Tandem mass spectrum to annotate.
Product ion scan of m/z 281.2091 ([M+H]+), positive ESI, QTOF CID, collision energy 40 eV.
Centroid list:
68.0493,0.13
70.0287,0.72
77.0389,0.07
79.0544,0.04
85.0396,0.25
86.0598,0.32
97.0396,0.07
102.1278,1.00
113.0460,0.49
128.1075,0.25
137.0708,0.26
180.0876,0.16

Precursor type [M+H]+; M(neutral) = 281.2091 - 1.0073 = 280.2018 Da.
How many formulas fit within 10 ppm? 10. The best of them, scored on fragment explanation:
C10H25FN6O2 -1.7 ppm, 42%
C13H24N6O +2.4 ppm, 100%
C11H29N4O2P -3.5 ppm, 46%
C12H28N2O5 +7.1 ppm, 31%
C10H28N6OS -9.7 ppm, 42%
C13H24N6O (+2.4 ppm, RDBE 5) gives the best fit to the product ions.
The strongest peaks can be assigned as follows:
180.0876 C7H10N5O+, loss of C6H15N
128.1075 C7H14NO+, loss of C6H11N5
102.1278 C6H16N+, loss of C7H9N5O
86.0598 C4H8NO+, loss of C9H17N5
70.0287 C3H4NO+, loss of C10H21N5
Result: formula C13H24N6O, SMILES CCCN(CCC)C(=O)NC(C)c1nnnn1C1CC1
